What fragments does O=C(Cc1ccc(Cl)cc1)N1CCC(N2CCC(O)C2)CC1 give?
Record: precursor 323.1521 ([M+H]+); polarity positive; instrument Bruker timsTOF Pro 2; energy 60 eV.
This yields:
w (≤ 5 %): 70.066 [C4H8N+], 88.076 [C4H10NO+], 99.000, 100.076 [C5H10NO+], 110.097 [C7H12N+]
m (5–30 %): 84.082 [C5H10N+], 89.039 [C7H5+]
s (> 30 %): 125.016 [C7H6Cl+]
CCS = 170.6
